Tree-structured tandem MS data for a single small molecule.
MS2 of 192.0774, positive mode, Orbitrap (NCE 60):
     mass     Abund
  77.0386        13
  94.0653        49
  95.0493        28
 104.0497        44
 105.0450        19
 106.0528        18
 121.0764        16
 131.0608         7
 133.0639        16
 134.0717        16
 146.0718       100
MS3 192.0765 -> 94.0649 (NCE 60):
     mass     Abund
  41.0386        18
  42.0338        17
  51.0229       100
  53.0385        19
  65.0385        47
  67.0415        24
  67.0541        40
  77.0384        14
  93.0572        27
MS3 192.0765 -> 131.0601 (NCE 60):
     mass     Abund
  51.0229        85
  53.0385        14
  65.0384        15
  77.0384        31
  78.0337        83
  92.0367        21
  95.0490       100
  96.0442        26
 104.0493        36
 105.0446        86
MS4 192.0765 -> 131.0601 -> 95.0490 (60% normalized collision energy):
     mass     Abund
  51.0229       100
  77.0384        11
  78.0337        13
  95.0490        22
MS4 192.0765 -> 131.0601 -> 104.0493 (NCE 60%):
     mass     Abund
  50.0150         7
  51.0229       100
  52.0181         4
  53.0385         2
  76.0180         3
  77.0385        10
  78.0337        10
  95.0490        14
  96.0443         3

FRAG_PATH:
C9H10N3O2+ -(CH3NO2)-> C8H7N2+ -(CHN)-> C7H6N+
1. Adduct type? [M+H]+
2. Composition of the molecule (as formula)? C9H9N3O2
3. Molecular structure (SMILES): Cc1cnc2nn(CC(=O)O)cc2c1
